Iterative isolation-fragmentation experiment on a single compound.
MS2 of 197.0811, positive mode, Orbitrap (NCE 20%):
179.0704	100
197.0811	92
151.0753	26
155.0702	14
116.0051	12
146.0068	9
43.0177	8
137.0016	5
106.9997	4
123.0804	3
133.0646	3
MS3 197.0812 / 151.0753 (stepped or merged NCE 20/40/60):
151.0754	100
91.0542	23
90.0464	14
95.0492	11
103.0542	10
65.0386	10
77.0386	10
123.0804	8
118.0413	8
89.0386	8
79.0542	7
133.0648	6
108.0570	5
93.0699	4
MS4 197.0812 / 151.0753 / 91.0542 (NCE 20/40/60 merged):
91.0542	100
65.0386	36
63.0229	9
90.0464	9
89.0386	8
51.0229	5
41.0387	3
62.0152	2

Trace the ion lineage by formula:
C10H13O4+, minus CH2O2 gives C9H11O2+, minus C2H4O2 gives C7H7+
What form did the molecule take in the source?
[M+H]+
Give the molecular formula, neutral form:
C10H12O4
Molecular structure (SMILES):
c1c(OC)cc(O)c(C(C)=O)c1OC
Identify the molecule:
Xanthoxylin
Where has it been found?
Croton nepetifolius, Sebastiania schottiana and 23 more
